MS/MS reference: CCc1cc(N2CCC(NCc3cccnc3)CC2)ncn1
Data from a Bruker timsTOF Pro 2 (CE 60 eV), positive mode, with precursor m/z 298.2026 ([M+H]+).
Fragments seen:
moz=162.103 i=16 label=C9H12N3+
moz=150.103 i=23 label=C8H12N3+
moz=136.087 i=100 label=C7H10N3+
moz=121.065 i=14 label=C6H7N3+
moz=108.068 i=14 label=C6H8N2+
moz=107.061 i=23 label=C6H7N2+
moz=92.050 i=13 label=C6H6N+
moz=80.050 i=21 label=C5H6N+
Ion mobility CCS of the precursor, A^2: 170.6
